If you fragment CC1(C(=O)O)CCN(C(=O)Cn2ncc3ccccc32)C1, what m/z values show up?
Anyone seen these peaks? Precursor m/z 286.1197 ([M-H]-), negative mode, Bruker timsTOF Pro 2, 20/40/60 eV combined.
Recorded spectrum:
# 30-100%
128.0720 242.1301 286.1194
# 5-30%
131.0615
# 0-5%
102.0343 117.0482
Collision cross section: 168.8
